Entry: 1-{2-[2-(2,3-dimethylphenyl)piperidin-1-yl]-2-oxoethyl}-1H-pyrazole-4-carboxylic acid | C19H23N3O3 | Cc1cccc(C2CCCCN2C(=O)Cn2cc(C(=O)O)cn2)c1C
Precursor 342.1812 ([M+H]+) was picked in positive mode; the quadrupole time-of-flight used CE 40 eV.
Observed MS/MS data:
91.0553 [8] "C7H7+", 105.0707 [3] "C8H9+", 117.0704 [4] "C9H9+", 119.0865 [100] "C9H11+", 125.0356 [66] "C5H5N2O2+", 129.0708 [3] "C10H9+", 130.0785 [3] "C10H10+", 131.0864 [16] "C10H11+", 143.0864 [14] "C11H11+", 144.0934 [8] "C11H12+", 145.1021 [31] "C11H13+", 153.0309 [4] "C6H5N2O3+", 158.1102 [31] "C12H14+", 171.1174 [3] "C13H15+", 173.1333 [53] "C13H17+", 182.0565 [7] "C7H8N3O3+"
CCS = 181.7
